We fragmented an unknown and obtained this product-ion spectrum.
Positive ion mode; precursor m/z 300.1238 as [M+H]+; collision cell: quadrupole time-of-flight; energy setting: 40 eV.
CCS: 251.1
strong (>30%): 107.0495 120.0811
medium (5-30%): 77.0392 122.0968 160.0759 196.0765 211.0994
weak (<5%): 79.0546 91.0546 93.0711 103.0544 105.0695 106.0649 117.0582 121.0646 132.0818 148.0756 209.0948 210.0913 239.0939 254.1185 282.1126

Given [M+H]+, one obtains M = 300.1238 - 1.0073 = 299.1165 Da.
10 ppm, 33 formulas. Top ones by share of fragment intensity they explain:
C10H17N7O2S +0.3 ppm, 100%
C17H17NO4 +2.6 ppm, 100%
C12H18ClN5O2 +5.4 ppm, 100%
Tied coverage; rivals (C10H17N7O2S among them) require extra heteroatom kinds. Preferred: C17H17NO4, +2.6 ppm, RDBE 10.
Fragment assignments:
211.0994 C14H13NO+, loss of C3H5O3
160.0759 C10H10NO+, loss of C7H8O3
122.0968 C8H12N+, loss of C9H6O4
120.0811 C8H10N+, loss of C9H8O4
107.0495 C7H7O+, loss of C10H11NO3; hydroxybenzyl
Structural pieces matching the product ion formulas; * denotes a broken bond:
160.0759 *CC(=O)Nc1cc(*)c(C)cc1C
122.0968 *Nc1cc(*)c(C)cc1C
120.0811 *Nc1cc(*)c(C)cc1C
107.0495 *Cc1ccc(O)cc1
Answer: C17H17NO4, c1(C)cc(C)c(C(=O)O)cc1NC(=O)Cc1ccc(O)cc1
